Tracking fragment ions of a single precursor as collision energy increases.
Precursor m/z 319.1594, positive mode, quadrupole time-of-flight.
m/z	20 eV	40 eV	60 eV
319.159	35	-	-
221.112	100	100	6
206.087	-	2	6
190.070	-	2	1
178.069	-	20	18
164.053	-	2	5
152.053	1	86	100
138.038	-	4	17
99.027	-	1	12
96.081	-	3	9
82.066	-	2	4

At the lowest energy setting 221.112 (C12H17N2S+) is the base peak; at the highest, 152.053 (C8H10NS+) is.
Adduct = [M+H]+
Fragments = 221.112 C12H17N2S+, 178.069 C10H12NS+, 152.053 C8H10NS+, 138.038 C7H8NS+
Formula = C16H22N4OS
Smiles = c12nc(C3CCCN(Cc4nnc(CC)o4)C3)sc1CCC2
